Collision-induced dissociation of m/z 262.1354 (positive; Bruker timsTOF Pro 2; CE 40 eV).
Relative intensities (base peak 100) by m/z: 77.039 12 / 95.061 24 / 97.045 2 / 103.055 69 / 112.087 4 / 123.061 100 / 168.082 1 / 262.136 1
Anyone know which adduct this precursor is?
[M+H]+
Q: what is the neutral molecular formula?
C14H16FN3O
Proposed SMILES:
Cc1n[nH]c(C)c1NC(=O)C(C)c1ccccc1F
